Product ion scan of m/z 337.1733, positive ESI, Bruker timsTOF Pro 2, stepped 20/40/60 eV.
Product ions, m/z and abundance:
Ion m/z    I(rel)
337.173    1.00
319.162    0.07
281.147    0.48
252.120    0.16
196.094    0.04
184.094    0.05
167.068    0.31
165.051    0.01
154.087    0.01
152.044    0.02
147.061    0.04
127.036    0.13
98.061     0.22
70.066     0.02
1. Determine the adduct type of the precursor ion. [M+H]+
2. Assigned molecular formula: C18H22F2N2O2
3. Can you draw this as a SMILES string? CCC(=O)N1CCC(C(=O)N2CCCC2c2ccc(F)c(F)c2)C1
